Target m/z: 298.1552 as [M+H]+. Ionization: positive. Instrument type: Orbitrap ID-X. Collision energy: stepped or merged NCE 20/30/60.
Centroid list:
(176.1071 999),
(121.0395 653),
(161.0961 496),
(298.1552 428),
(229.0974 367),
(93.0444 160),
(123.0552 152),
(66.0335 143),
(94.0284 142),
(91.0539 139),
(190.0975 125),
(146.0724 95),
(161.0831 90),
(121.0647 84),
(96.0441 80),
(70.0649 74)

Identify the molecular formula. C17H19N3O2
Putative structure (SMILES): COc1ccc(C2CCCN2C(=O)c2cncnc2C)cc1
